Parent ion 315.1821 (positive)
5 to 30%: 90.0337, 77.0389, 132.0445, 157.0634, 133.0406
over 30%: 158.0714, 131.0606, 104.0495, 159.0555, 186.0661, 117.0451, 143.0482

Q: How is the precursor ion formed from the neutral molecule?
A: [M+H]+
Q: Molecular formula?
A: C17H22N4O2
Q: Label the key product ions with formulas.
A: 186.0661 C10H8N3O+, 159.0555 C9H7N2O+, 158.0714 C9H8N3+, 131.0606 C8H7N2+, 117.0451 C7H5N2+
Q: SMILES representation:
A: n1(C)cc(-c2ncccc2C(=O)NC2CCOC(C)(C)C2)cn1
Q: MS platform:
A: Bruker timsTOF Pro 2
Q: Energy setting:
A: 60 eV
Q: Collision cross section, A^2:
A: 181.6
